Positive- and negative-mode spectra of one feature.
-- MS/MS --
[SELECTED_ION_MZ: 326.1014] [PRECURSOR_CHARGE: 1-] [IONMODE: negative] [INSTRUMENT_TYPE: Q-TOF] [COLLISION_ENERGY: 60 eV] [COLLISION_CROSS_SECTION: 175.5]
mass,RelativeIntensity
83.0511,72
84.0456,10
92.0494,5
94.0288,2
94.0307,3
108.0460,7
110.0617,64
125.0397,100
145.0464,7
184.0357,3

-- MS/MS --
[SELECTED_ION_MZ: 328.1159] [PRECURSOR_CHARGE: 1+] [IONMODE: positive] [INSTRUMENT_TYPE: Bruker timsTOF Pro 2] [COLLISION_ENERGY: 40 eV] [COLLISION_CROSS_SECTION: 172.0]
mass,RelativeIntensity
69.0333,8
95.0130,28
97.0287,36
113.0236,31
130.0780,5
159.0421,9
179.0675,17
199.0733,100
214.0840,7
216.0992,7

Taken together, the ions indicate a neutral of 327.1087 from 326.1014 as [M-H]-, 327.1086 from 328.1159 as [M+H]+.
Formula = C16H16F3NO3
Fragments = from the [M-H]- precursor, 125.0397 C10H5-, 110.0617 C6H8NO-, 108.0460 C6H6NO-, 84.0456 C4H6NO-, 83.0511 C5H7O-
Smiles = O=C(O)C1(C(=O)N2CCC(c3cccc(C(F)(F)F)c3)C2)CC1
Name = 1-{3-[3-(trifluoromethyl)phenyl]pyrrolidine-1-carbonyl}cyclopropane-1-carboxylic acid
